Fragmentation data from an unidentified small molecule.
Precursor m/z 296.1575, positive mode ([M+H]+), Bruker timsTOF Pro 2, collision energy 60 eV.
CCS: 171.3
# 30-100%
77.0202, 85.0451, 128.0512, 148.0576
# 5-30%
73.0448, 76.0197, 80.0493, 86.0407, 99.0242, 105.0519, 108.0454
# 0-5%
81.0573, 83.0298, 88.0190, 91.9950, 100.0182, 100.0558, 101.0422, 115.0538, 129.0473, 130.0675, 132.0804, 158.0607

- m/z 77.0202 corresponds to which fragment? C3H3F2+
- Formula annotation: C15H19F2N3O
- Putative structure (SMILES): NC1c2ccccc2CC1NC(=O)N1CCC(F)(F)CC1
